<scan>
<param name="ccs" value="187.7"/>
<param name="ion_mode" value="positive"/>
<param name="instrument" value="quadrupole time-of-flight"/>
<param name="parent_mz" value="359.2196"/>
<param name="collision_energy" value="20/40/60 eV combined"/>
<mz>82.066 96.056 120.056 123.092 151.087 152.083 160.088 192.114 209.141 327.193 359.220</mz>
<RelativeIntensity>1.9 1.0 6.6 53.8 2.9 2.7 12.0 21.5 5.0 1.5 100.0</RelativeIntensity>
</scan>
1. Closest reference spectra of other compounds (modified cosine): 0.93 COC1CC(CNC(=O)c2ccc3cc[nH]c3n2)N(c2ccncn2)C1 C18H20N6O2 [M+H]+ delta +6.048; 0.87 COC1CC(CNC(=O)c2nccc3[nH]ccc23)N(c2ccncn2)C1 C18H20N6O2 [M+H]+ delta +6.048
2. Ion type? [M+H]+
3. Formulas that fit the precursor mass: C18H26N6O2 (+1.7 ppm), C10H30N8O4S (+3.5 ppm), C13H32FN4O4P (-6.1 ppm), C19H35O2PS (+7.8 ppm), C18H31FN2O2S (+9.2 ppm); 41 CHNOPSFCl formulas within 10 ppm
4. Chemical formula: C18H26N6O2
5. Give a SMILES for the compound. COC1CC(CNC(=O)Cc2c(C)nn(C)c2C)N(c2ccncn2)C1
